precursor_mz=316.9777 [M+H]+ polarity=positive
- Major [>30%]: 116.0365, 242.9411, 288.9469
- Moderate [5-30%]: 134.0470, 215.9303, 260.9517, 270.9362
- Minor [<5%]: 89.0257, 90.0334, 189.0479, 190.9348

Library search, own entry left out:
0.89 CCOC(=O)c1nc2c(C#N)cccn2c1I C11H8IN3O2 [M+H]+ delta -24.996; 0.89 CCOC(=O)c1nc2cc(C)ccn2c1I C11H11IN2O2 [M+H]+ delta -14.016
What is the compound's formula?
C10H9IN2O2
Proposed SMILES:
CCOC(=O)c1cccn2c(I)cnc12
Instrument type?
Orbitrap ID-X
Which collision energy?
NCE 60
